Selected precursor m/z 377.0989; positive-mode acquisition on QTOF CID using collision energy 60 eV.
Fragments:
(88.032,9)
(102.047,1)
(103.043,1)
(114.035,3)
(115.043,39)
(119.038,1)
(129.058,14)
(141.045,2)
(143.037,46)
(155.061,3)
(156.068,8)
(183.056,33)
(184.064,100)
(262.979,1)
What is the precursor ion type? [M+H]+. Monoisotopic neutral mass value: 376.0899. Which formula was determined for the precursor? C17H22BrN4O+. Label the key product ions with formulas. 184.064 C11H8N2O+; 183.056 C11H7N2O+; 156.068 C10H8N2+. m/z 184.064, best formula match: C11H8N2O+. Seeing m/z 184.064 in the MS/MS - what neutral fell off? C6H14BrN2. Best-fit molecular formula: C17H21BrN4O. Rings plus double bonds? 9. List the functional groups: amide; secondary amine; benzene ring; pyrrolidine; pyrazole; aryl bromide. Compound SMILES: CNCC1CCN(C(=O)c2cc(C)n(-c3ccc(Br)cc3)n2)C1.
